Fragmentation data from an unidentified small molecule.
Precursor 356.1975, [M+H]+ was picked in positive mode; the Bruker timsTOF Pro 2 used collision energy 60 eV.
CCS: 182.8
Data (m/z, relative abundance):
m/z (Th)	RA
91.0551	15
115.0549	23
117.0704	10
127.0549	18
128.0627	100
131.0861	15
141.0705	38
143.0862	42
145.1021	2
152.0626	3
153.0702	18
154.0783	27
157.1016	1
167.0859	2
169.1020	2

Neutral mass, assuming [M+H]+: 356.1975 - 1.0073 = 355.1902 Da.
Exam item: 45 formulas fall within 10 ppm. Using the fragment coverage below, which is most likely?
C20H25N3O3 +1.8 ppm, 95%
C14H26N7O2P +4.7 ppm, 93%
C18H22FN7 -5.2 ppm, 95%
C15H23F2N7O -8.4 ppm, 95%
C16H21N9O +9.3 ppm, 95%
C18H22FN7 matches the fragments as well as C20H25N3O3; still, the formula is C20H25N3O3 (+1.8 ppm, RDBE 10).
Consistent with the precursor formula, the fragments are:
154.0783 C12H10+, loss of C8H16N3O3
153.0702 C12H9+, loss of C8H17N3O3
143.0862 C11H11+, loss of C9H15N3O3
141.0705 C11H9+, loss of C9H17N3O3
128.0627 C10H8+, loss of C10H18N3O3
127.0549 C10H7+, loss of C10H19N3O3
115.0549 C9H7+, loss of C11H19N3O3
The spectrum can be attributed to 1-{1,3-dihydrospiro[indene-2,4'-oxan]-3-yl}-3-(5-ethyl-3-methyl-1,2-oxazol-4-yl)urea, C20H25N3O3, CCc1onc(C)c1NC(=O)NC1c2ccccc2CC12CCOCC2.
